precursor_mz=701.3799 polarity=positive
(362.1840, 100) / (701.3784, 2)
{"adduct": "[2M+Na]+", "formula": "C20H25N3O2", "fragments": "362.1840 C20H25N3NaO2+", "instrument": "Bruker timsTOF Pro 2", "collision_energy": "20 eV", "ccs": "256.9"}
